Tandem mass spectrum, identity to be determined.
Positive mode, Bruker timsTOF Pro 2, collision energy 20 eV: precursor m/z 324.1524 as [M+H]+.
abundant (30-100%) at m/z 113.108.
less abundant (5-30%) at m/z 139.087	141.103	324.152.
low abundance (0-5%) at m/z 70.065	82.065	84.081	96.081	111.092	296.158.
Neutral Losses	CO (carbon monoxide) to 296.158
Formula	C16H19F2N3O2
Smiles	O=C(NCCc1cccc(F)c1F)N1CCN(C2CC2)C(=O)C1
